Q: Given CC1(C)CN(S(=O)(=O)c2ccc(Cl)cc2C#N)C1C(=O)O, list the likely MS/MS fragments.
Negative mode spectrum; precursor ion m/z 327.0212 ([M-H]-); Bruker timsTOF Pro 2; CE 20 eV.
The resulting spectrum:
Ion m/z	Rel. Int.	Annotation
99.046	999	C5H7O2-
299.026	509	C12H12ClN2O3S-
327.021	62	C13H12ClN2O4S-
283.032	58	C12H12ClN2O2S-
199.958	57	C7H3ClNO2S-
135.995	23	C7H3ClN-
CCS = 169.4
